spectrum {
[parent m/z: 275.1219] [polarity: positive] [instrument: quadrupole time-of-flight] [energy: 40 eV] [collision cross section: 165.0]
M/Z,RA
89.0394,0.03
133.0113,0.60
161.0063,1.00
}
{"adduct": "[M+H]+", "formula": "C15H18N2OS", "fragments": "161.0063 C9H5OS+; 133.0113 C8H5S+", "smiles": "CNCC1CCN(C(=O)c2ccc3sccc3c2)C1"}
